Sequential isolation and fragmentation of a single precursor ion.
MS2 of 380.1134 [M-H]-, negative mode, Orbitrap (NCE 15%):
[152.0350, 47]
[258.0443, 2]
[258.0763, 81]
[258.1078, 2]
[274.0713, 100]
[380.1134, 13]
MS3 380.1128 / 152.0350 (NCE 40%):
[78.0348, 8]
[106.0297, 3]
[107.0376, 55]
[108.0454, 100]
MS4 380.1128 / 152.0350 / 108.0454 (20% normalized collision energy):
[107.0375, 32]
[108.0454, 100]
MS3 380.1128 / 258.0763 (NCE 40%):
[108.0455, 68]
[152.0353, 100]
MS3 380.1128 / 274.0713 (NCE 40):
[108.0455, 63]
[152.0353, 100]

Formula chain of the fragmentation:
C21H18NO6-, minus C14H12O3 gives C7H6NO3-, minus CO2 gives C6H6NO-
C21H18NO6-, minus C7H6O2 gives C14H12NO4-
C21H18NO6-, minus C7H6O gives C14H12NO5-
{"formula": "C21H19NO6", "smiles": "O=C(O)c1cc(N(Cc2ccccc2O)Cc2cc(O)ccc2O)ccc1O", "name": "Lavendustin A"}
